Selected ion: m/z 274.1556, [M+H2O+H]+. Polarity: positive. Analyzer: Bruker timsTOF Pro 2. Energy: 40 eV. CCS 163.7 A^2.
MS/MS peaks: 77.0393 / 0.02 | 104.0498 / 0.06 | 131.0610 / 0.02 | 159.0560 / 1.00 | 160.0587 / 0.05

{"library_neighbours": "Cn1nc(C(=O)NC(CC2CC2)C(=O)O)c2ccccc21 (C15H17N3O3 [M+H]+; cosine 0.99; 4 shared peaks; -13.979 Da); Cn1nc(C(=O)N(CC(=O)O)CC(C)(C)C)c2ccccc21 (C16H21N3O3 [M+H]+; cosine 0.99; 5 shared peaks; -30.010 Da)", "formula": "C15H17N3O", "fragments": "159.0560 C9H7N2O+; 104.0498 C7H6N+", "smiles": "NC(=O)C1c2ccccc2CCN1Cc1cc[nH]c1"}
